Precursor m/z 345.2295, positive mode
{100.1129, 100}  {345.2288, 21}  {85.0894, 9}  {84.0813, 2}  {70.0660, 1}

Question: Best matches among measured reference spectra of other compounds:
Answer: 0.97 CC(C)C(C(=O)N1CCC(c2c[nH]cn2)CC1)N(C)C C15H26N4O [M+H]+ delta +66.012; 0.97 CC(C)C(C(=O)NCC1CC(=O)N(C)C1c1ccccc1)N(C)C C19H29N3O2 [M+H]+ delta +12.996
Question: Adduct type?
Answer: [M+H]+
Question: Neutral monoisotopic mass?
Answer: 344.2212
Question: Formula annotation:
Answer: C19H28N4O2
Question: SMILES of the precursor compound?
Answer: CC(C)C(C(=O)N1CCC(n2c(=O)[nH]c3ccccc32)CC1)N(C)C
Question: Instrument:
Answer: Bruker timsTOF Pro 2
Question: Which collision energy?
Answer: 20/40/60 eV combined
Question: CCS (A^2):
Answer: 181.2
